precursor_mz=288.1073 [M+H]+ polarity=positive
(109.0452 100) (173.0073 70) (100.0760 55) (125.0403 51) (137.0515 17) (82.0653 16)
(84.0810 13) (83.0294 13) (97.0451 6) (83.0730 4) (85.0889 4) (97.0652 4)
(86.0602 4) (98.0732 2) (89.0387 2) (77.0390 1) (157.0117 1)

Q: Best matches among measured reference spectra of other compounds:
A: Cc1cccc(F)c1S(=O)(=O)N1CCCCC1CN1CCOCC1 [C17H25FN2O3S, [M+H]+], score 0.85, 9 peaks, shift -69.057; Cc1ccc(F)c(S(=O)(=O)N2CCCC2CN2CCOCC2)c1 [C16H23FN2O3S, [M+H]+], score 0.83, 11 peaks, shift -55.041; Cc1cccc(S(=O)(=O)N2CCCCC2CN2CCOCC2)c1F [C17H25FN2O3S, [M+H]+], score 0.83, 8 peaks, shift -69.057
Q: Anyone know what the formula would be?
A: C13H18FNO3S
Q: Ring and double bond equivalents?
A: 5
Q: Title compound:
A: 1-(2-fluoro-4-methylbenzenesulfonyl)-4-methoxypiperidine
Q: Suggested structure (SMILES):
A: COC1CCN(S(=O)(=O)c2ccc(C)cc2F)CC1
Q: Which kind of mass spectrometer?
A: Bruker timsTOF Pro 2
Q: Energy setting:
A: 40 eV
Q: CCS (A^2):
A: 158.9
